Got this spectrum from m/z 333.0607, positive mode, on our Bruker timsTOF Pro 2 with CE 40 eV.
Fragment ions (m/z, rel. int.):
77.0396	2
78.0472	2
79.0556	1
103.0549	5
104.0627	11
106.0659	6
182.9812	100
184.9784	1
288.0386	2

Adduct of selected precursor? [M+H]+. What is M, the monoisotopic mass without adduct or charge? 332.0524. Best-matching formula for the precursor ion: C16H18BrN2O+. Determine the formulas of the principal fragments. 182.9812 C8H8Br+, 106.0659 C7H8N+, 104.0627 C8H8+, 103.0549 C8H7+. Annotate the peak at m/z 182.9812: C8H8Br+. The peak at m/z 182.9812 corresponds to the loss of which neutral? C8H10N2O. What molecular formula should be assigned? C16H17BrN2O. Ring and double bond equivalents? 9. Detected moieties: amide, secondary amine, benzene ring, aryl bromide. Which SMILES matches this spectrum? c1ccccc1C(NCc1cccc(C)c1Br)C(N)=O.
